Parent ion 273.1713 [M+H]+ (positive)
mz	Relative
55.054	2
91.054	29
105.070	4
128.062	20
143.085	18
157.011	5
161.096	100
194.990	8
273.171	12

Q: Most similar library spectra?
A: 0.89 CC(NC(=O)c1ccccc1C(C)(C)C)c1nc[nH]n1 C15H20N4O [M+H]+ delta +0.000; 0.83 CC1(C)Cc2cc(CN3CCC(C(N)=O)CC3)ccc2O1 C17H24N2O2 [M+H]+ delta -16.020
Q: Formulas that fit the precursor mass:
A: C7H22ClFN8 (+0.1 ppm), C15H20N4O (+1.1 ppm), C15H28S2 (+2.9 ppm), C13H25N2O2P (-4.9 ppm); 5 CHNOPSFCl formulas within 5 ppm
Q: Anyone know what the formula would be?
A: C15H20N4O
Q: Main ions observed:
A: 161.096 C11H13O+; 143.085 C11H11+; 128.062 C10H8+
Q: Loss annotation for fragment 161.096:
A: C4H8N4
Q: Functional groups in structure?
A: amide; benzene ring
Q: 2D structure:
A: CN(Cc1ncn[nH]1)C(=O)c1ccccc1C(C)(C)C
Q: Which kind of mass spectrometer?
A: Orbitrap ID-X
Q: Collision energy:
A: stepped or merged NCE 15/20/60
